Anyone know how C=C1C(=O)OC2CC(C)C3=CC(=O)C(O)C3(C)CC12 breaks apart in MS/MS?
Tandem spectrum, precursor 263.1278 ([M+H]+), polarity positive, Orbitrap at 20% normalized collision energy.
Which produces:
high, > 30 %:
221.1177 [C13H17O3+]	263.1279 [C15H19O4+]	206.0942 [C12H14O3+]
mid, 5–30 %:
43.0180 [C2H3O+]	189.0913 [C12H13O2+]	245.1172 [C15H17O3+]
low, ≤ 5 %:
231.1387 [C15H19O2+]
